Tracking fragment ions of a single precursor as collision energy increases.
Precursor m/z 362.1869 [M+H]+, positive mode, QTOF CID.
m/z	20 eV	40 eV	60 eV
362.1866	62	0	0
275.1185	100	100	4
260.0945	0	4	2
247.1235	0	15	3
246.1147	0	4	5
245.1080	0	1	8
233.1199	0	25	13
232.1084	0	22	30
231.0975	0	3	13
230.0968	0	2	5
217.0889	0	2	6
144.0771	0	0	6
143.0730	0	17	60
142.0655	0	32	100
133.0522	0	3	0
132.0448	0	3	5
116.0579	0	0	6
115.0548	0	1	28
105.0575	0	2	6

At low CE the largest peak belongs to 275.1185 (C18H15N2O+); by high CE, 142.0655 (C10H8N+) is largest.
1. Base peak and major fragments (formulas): 275.1185 C18H15N2O+; 247.1235 C17H15N2+; 143.0730 C10H9N+; 142.0655 C10H8N+
2. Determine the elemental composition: C22H23N3O2
3. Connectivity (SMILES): C1COCCN1C(=O)c1ccc(C)c(NCc2cnc3ccccc3c2)c1
